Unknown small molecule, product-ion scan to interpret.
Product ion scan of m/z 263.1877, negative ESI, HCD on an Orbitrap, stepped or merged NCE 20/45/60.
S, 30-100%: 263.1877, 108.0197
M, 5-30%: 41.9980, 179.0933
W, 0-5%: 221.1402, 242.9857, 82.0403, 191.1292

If [M-H]- is correct, the neutral compound is 263.1877 + 1.0073 = 264.1950 Da.
Candidates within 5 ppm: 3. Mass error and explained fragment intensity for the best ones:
C14H24N4O -0.1 ppm, 97%
C11H25FN4O2 -4.5 ppm, 18%
C13H28O5 +4.9 ppm, 2%
Chosen: C14H24N4O. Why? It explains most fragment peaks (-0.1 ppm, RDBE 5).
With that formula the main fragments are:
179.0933 C8H11N4O-, loss of C6H12
108.0197 C4H2N3O-, loss of C10H21N
41.9980 CNO-, loss of C13H23N3; cyanate
Conclusion: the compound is CC(C)CC(C)n1nccc1NC(=O)N1CC(C)C1, formula C14H24N4O.
